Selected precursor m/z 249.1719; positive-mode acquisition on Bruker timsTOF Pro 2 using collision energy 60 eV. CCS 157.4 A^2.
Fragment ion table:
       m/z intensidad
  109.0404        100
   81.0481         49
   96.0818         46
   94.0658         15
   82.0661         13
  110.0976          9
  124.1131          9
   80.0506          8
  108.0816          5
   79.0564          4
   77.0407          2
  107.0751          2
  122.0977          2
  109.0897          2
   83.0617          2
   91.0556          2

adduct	[M+H]+
precursor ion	C13H21N4O+
formula	C13H20N4O
groups	amide, tertiary amine, piperidine, pyrrolidine, imidazole
smiles	Cc1nc(C(=O)N2CCC3CCN(C)CC32)c[nH]1
